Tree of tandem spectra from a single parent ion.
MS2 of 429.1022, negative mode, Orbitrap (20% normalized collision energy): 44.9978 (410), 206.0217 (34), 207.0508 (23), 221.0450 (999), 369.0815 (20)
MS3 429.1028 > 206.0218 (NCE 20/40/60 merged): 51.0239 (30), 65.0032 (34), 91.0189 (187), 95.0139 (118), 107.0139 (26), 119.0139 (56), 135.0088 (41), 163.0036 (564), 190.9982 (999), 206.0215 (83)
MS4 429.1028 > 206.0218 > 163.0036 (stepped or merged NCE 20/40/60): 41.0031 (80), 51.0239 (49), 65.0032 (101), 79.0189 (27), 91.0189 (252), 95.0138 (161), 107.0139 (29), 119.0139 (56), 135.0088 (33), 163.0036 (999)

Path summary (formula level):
C18H21O12- -(C8H15O7)-> C10H6O5- -(C2H3O)-> C8H3O4-
ADDUCT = [M+HCOO]-
FORMULA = C17H20O10
NP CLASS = Shikimates and Phenylpropanoids; Coumarins
SMILES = COc1cc2ccc(=O)oc2c(OC2OC(CO)C(O)C(O)C2O)c1OC
NAME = 6,7-dimethoxy-8-[(2S,3R,4S,5S,6R)-3,4,5-trihydroxy-6-(hydroxymethyl)oxan-2-yl]oxychromen-2-one
